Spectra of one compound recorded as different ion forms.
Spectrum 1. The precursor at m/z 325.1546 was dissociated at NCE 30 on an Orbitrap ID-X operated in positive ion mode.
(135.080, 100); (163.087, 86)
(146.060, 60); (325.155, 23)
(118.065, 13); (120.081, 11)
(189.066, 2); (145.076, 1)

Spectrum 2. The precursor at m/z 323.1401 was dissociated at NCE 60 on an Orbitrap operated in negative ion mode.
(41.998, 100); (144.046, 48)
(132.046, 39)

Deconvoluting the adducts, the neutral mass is 324.1473 from 325.1546 as [M+H]+, 324.1474 from 323.1401 as [M-H]-.
Q: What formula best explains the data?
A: C19H20N2O3
Q: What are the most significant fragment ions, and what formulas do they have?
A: from the [M+H]+ precursor, 163.087 C9H11N2O+; 146.060 C9H8NO+; 135.080 C9H11O+; 120.081 C8H10N+; 118.065 C8H8N+
Q: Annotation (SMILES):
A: COc1cc(CC(=O)Nc2cccc3c2CCNC3=O)ccc1C
